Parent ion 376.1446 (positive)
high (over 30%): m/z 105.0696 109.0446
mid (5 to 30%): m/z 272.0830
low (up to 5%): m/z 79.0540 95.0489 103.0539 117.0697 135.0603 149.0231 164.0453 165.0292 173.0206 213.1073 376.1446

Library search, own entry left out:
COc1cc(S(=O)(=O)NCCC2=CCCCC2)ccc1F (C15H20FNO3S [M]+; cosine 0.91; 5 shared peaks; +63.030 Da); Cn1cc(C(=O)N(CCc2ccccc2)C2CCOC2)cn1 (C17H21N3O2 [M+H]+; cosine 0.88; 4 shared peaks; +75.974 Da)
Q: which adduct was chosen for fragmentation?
[M+H]+
Neutral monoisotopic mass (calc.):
375.1383
Deduce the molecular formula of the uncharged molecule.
C22H18FN3O2
Detected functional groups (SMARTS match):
benzene ring; pyridine; pyrimidine; aryl fluoride
Annotated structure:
O=c1c2ncccc2n(Cc2ccccc2F)c(=O)n1CCc1ccccc1
Instrument:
Orbitrap ID-X
Collision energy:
45% (normalized)
